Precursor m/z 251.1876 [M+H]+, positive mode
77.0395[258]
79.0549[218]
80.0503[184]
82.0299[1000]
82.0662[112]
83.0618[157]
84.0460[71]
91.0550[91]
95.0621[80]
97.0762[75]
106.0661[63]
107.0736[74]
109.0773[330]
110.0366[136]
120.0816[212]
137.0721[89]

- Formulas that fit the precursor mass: C12H27ClN2O (-3.5 ppm), C13H22N4O (+3.8 ppm), C12H26O5 (+9.2 ppm); 6 CHNOPSFCl formulas within 10 ppm
- Chemical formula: C13H22N4O
- Which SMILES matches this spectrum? CCCCC1CCCC1NC(=O)c1cn(C)nn1
- Instrument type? Bruker timsTOF Pro 2
- Energy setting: 60 eV
- CCS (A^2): 164.4
